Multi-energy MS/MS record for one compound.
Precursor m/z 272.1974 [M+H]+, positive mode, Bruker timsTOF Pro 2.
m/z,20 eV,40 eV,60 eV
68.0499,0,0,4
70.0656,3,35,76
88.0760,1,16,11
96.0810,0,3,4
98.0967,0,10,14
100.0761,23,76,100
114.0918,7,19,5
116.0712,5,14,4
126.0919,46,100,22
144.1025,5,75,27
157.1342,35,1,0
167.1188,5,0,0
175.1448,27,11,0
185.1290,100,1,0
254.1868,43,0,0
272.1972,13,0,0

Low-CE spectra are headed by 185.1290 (C9H17N2O2+); high-CE spectra are headed by 100.0761 (C5H10NO+).
fragments	254.1868 C13H24N3O2+; 185.1290 C9H17N2O2+; 175.1448 C8H19N2O2+; 157.1342 C8H17N2O+; 144.1025 C7H14NO2+; 126.0919 C7H12NO+; 116.0712 C5H10NO2+; 114.0918 C6H12NO+
formula	C13H25N3O3
smiles	CN(CC(O)CN1CCOCC1)C(=O)C1CCCN1
